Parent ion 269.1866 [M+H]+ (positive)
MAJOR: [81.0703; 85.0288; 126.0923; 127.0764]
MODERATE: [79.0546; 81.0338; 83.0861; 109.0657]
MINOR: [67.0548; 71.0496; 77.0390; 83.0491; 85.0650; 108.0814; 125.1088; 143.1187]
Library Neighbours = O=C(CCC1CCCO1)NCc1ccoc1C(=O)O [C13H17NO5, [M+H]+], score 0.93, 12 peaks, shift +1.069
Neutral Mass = 268.1787
Candidate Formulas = C7H24N8OS (-0.2 ppm), C14H24N2O3 (+2.4 ppm), C8H25N6O2P (+6.2 ppm); 10 CHNOPSFCl formulas within 10 ppm
Formula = C14H24N2O3
Rdbe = 4
Smiles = NC(=O)C1CCCC(NC(=O)CCC2CCCO2)C1
Instrument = Bruker timsTOF Pro 2
Collision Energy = 40 eV
Ccs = 164.0
